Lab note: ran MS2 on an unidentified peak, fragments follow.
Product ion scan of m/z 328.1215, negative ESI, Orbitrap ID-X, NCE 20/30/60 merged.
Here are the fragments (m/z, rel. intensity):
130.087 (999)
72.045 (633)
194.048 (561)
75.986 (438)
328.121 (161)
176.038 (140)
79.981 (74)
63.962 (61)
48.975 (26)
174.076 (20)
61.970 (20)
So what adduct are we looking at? [M-H]-
Neutral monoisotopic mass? 329.1297
Which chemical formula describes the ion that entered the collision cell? C15H22NO5S-
Major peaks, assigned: 194.048 C6H12NO4S-, 130.087 C6H12NO2-, 72.045 C3H6NO-
Interpret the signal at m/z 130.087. C6H12NO2-
What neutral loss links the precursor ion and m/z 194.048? C9H10O
Candidate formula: C15H23NO5S
How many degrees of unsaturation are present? 5
Substructures: alcohol; methoxy; sulfonamide; benzene ring
Write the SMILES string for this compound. COc1ccc(CCS(=O)(=O)NCC2(O)CCOCC2)cc1
